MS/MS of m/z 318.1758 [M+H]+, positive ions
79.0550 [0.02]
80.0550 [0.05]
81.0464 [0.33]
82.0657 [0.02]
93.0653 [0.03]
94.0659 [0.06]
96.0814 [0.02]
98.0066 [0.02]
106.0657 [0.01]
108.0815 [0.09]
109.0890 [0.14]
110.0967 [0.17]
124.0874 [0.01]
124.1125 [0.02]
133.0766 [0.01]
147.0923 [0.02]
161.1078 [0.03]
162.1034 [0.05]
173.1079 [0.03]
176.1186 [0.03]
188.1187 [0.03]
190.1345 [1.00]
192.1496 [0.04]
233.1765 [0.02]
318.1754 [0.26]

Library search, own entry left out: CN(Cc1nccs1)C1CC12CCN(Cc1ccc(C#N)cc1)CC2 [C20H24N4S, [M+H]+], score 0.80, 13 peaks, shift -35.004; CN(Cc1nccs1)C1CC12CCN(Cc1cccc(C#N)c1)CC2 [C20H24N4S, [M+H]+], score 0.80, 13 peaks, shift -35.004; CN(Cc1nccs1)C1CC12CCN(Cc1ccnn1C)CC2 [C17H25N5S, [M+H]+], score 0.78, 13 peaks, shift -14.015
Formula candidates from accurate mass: C16H23N5S (+3.5 ppm), C10H25F2N5O2S (-3.7 ppm), C15H25ClFN3O (+4.7 ppm), C13H27N5S2 (-7.1 ppm); 21 CHNOPSFCl formulas within 10 ppm
Provide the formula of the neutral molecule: C16H23N5S
Fragment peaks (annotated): 192.1496 C11H18N3+, 190.1345 C11H16N3+, 162.1034 C9H12N3+, 110.0967 C7H12N+, 109.0890 C7H11N+, 108.0815 C7H10N+, 94.0659 C6H8N+, 81.0464 C4H5N2+
What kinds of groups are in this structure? tertiary amine; piperidine; pyrazole; thiazole
In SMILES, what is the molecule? CN(Cc1nccs1)C1CC12CCN(Cc1cc[nH]n1)CC2
MS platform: Bruker timsTOF Pro 2
Energy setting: 20/40/60 eV combined
CCS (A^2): 168.9
